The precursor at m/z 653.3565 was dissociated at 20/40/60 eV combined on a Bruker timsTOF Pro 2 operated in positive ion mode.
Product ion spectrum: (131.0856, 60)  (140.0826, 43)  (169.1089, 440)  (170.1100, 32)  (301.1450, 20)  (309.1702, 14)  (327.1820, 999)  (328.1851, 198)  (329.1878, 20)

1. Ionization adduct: [2M+H]+
2. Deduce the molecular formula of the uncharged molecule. C18H22N4O2
3. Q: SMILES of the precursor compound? O=C(Cc1cccc(C2CC2)c1)N1CCCC(c2nc(=O)[nH][nH]2)C1
